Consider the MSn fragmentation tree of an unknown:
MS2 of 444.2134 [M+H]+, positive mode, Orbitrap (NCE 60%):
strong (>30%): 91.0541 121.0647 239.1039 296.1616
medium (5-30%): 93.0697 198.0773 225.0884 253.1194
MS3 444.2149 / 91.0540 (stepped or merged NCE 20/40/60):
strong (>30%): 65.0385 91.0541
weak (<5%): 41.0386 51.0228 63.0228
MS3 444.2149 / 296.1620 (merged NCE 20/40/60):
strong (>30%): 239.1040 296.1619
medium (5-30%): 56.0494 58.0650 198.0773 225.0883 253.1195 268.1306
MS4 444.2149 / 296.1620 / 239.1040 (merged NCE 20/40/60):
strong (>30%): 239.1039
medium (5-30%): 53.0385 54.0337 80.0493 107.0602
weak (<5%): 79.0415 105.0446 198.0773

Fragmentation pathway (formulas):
C24H26N7O2+, minus C17H19N7O2 gives C7H7+
C24H26N7O2+, minus C9H8O2 gives C15H18N7+, minus C3H7N gives C12H11N6+
1. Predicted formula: C24H25N7O2
2. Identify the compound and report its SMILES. c1cc2nnc(-c3cccnc3)n2nc1N1CCCN(C(=O)Cc2ccccc2OC)CC1
